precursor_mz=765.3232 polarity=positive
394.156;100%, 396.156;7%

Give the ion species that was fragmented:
[2M+Na]+
Write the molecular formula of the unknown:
C20H25N3O2S
Write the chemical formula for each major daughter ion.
394.156 C20H25N3NaO2S+
Which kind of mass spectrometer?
Bruker timsTOF Pro 2
CE:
20 eV
CCS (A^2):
287.6
